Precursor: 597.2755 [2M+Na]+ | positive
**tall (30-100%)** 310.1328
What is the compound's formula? C16H18FN3O. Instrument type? Bruker timsTOF Pro 2. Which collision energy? 20/40/60 eV combined. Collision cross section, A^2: 246.7.
